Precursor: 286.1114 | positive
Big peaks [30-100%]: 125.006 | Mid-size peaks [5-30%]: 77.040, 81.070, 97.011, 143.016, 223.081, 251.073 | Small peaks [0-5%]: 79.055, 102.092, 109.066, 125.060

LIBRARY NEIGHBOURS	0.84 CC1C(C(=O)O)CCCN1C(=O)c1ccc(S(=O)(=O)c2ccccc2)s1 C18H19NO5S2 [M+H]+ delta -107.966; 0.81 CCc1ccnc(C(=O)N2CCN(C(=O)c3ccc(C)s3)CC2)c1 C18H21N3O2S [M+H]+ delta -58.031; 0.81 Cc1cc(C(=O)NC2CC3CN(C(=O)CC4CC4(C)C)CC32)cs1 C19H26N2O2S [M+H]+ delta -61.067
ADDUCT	[M+NH4]+
CANDIDATE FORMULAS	C13H16O4S (+2.4 ppm), C8H11F3N4O3 (-2.8 ppm), C17H8N4 (+10.0 ppm); 25 CHNOPSFCl formulas within 10 ppm
FORMULA	C13H16O4S
FRAGMENTS	223.081 C12H15O2S+, 143.016 C6H7O2S+, 125.006 C6H5OS+, 97.011 C5H5S+, 77.040 C6H5+
DIAGNOSTIC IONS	77.040 = phenyl
SMILES	O=C(O)C1(S(=O)(=O)c2ccccc2)CCCCC1
INSTRUMENT	Bruker timsTOF Pro 2
COLLISION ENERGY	stepped 20/40/60 eV
CCS	164.9
